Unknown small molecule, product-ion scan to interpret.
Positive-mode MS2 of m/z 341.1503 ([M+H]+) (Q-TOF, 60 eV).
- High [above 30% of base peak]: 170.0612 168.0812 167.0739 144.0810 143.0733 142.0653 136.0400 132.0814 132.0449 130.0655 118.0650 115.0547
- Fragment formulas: 144.0810 C10H10N+; 143.0733 C10H9N+; 130.0655 C9H8N+
- m/z 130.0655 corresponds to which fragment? C9H8N+
- Assign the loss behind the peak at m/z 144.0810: C9H11NO4
- State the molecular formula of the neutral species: C19H20N2O4
- What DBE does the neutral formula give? 11
- 2D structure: OC(=O)CCC1Cc2ccccc2N(C(=O)c2cc(C3CC3)no2)C1
- What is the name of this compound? 3-[1-(3-cyclopropyl-1,2-oxazole-5-carbonyl)-1,2,3,4-tetrahydroquinolin-3-yl]propanoic acid
